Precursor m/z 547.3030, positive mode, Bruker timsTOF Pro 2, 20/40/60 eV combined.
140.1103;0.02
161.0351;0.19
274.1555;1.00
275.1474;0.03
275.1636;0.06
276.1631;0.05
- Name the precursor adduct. [2M+H]+
- Molecule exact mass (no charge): 273.1477
- Which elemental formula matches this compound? C15H19N3O2
- What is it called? 5-(azocane-1-carbonyl)-2,3-dihydro-1H-1,3-benzodiazol-2-one
- Inferred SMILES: c1c(C(=O)N2CCCCCCC2)ccc2[nH]c(=O)[nH]c12
